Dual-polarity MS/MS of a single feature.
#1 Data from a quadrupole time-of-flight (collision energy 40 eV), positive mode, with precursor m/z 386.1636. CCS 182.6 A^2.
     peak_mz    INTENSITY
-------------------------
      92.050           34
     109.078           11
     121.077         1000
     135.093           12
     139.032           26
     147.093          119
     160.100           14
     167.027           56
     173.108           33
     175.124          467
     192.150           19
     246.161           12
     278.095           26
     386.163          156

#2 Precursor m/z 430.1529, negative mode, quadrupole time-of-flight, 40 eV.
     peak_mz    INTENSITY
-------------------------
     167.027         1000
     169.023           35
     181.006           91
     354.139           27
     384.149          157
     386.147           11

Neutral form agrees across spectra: 385.1563 from 386.1636 as [M+H]+, 385.1547 from 430.1529 as [M+HCOO]-.
1. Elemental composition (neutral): C21H24ClN3O2
2. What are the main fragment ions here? from the [M+HCOO]- precursor, 384.149 C21H23ClN3O2-; 181.006 C9H6ClO2-; 167.027 C9H8ClO-
3. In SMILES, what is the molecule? Cc1ccc(N2CCC(NC(=O)C3COc4ccc(Cl)cc4C3)CC2)nc1
